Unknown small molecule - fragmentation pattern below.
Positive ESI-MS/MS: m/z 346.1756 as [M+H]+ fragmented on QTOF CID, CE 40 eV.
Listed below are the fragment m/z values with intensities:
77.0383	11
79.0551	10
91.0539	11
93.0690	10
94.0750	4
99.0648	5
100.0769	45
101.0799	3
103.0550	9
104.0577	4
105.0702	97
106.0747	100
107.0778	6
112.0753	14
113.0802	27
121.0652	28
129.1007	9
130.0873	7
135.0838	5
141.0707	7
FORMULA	C18H23N3O4
NAME	3-(2-methoxyphenyl)-1-[(2R,3S)-2-methyl-3-(3-methyl-1,2,4-oxadiazol-5-yl)morpholin-4-yl]propan-1-one
SMILES	n1c(C)noc1C1C(C)OCCN1C(=O)CCc1ccccc1OC
